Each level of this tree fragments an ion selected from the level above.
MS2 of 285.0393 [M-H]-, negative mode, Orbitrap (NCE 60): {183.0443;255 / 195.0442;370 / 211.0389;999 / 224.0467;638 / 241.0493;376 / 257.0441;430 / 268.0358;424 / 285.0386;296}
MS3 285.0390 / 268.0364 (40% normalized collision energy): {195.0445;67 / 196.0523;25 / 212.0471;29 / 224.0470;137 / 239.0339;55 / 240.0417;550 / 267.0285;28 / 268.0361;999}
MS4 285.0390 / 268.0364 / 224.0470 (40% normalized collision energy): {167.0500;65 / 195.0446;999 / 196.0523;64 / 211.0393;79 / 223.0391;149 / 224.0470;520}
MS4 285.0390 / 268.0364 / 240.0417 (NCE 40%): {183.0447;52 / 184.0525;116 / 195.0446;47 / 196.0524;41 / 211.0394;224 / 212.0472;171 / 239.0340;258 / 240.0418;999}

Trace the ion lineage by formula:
C15H9O6-, minus HO gives C15H8O5-, minus CO2 gives C14H8O3-
C15H9O6-, minus HO gives C15H8O5-, minus CO gives C14H8O4-
What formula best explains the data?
C15H10O6
Superclass/class:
Anthraquinones
Suggested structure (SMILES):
O=C1c2cc(O)cc(O)c2C(=O)c2c(O)cc(CO)cc21
Molecule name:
Citreorosein
